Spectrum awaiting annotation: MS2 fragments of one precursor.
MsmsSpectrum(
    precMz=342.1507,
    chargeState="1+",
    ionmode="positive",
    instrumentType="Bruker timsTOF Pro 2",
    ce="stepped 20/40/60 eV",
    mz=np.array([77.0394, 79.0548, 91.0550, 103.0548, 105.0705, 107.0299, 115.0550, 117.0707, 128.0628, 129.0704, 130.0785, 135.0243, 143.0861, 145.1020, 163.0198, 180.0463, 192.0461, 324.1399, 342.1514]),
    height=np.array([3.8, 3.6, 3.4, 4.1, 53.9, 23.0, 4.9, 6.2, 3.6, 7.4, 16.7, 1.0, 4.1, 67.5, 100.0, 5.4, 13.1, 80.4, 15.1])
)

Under [M+H]+, neutral M equals 342.1507 - 1.0073 = 341.1434 Da.
Formula: C20H20FNO3, +2.1 ppm, RDBE 11 (one of 51 candidates at 10 ppm).
The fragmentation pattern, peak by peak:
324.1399 C20H19FNO2+, loss of water (H2O)
192.0461 C10H7FNO2+, loss of C10H14O
163.0198 C9H4FO2+, loss of C11H17NO
129.0704 C10H9+, loss of C10H12FNO3
107.0299 C7H4F+, loss of C13H17NO3
For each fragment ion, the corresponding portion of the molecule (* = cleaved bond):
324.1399 *CC(CNC(=O)c1cc2cccc(F)c2o1)Cc1ccc(C)cc1
192.0461 *CNC(=O)c1cc2cccc(F)c2o1
163.0198 *C(=O)c1cc2cccc(F)c2o1
The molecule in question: 7-fluoro-N-{3-hydroxy-2-[(4-methylphenyl)methyl]propyl}-1-benzofuran-2-carboxamide (C20H20FNO3), SMILES Cc1ccc(CC(CO)CNC(=O)c2cc3cccc(F)c3o2)cc1.
